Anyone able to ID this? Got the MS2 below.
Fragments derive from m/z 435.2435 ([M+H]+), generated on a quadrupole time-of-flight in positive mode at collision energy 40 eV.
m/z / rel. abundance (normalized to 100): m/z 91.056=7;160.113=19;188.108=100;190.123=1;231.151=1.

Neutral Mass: 434.2352
Precursor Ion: C22H35N4O3S+
Diagnostic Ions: 91.056 = benzyl/tropylium
Formula: C22H34N4O3S
Groups: amide; tertiary amine; sulfonamide; benzene ring; piperazine; pyrrolidine
Smiles: O=C(c1ccc(CN2CCN(S(=O)(=O)N3CCCCCC3)CC2)cc1)N1CCCC1
